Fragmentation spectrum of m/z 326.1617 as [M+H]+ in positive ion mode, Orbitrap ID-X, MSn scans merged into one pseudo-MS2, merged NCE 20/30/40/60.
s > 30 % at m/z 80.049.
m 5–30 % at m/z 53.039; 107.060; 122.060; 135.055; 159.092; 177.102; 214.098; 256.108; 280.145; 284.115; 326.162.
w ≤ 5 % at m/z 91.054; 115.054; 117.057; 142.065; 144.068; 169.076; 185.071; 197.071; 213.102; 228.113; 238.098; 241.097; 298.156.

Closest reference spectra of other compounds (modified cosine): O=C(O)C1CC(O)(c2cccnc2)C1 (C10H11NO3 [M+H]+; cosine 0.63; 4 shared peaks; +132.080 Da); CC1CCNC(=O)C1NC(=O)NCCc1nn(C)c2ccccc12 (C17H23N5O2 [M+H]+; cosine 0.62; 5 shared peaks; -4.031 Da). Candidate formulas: C17H19N5O2 (+1.7 ppm), C15H24N3O3P (-3.4 ppm), C12H20ClN9 (+4.3 ppm); 15 CHNOPSFCl formulas within 5 ppm. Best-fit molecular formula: C17H19N5O2. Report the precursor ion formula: C17H20N5O2+. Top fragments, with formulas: 284.115 C14H14N5O2+; 135.055 C7H7N2O+; 122.060 C7H8NO+; 107.060 C6H7N2+; 80.049 C5H6N+. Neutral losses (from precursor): C3H6 (propene) to 284.115. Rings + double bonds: 11. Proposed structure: CC(C)n1nnc2ccc(NC(=O)CCn3cccc3)cc2c1=O.
